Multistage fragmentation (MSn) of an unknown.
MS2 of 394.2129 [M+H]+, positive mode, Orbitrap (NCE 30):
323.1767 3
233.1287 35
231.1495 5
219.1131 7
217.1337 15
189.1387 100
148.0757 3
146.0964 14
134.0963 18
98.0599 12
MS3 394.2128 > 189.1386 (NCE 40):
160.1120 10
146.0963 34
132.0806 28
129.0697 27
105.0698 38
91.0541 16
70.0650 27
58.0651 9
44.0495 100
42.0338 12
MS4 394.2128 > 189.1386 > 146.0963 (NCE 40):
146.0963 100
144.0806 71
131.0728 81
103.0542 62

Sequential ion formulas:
C23H28N3O3+ -(C11H11NO3)-> C12H17N2+ -(C2H5N)-> C10H12N+
formula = C23H27N3O3
smiles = O=C1NCCCN(CCC(=O)N2CCOc3ccccc32)C1Cc1ccccc1
